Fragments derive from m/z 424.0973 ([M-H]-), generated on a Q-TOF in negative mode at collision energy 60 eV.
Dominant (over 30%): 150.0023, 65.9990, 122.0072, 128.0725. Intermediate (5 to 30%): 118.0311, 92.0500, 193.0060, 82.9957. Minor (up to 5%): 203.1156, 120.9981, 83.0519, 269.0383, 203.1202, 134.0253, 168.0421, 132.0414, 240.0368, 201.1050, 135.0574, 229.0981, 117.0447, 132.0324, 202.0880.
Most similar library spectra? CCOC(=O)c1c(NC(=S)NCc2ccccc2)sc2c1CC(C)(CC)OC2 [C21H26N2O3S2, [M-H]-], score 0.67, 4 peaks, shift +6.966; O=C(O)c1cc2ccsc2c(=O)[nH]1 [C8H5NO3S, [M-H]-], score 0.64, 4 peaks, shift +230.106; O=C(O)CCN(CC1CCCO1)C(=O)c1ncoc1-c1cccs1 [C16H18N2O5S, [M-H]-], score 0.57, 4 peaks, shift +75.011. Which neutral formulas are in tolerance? C21H19N3O5S (+0.1 ppm), C15H22Cl2FN5O4 (+3.0 ppm), C14H26ClF2NO7S (-9.6 ppm); 224 CHNOPSFCl formulas within 10 ppm. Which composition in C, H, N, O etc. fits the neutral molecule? C21H19N3O5S. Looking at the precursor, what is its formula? C21H18N3O5S-. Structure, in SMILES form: O=C(Nc1ccc(C(=O)N2CCC(C(=O)O)CC2)cc1)c1ncoc1-c1cccs1.
